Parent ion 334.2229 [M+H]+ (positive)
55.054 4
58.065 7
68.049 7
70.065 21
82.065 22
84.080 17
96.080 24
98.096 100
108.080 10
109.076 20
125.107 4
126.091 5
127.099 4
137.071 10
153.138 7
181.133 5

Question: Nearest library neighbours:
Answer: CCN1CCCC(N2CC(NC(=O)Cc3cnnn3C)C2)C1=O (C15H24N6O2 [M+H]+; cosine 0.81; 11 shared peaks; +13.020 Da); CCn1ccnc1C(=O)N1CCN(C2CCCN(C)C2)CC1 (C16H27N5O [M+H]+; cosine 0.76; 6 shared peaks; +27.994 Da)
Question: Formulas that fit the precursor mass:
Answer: C17H35NOS2 (-1.2 ppm), C16H31NO6 (+1.5 ppm), C17H27N5O2 (-2.6 ppm), C15H26F3N5 (+4.8 ppm); 6 CHNOPSFCl formulas within 5 ppm
Question: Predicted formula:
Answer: C17H27N5O2
Question: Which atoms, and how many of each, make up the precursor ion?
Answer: C17H28N5O2+
Question: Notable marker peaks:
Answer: 84.080 = tetrahydropyridinium (piperidine type)
Question: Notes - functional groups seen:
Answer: amide, lactam, tertiary amine, pyrazole
Question: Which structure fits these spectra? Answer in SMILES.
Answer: CCN1CCCC(N2CC(NC(=O)Cc3cc(C)nn3C)C2)C1=O
Question: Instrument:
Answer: Orbitrap ID-X
Question: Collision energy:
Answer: NCE 60
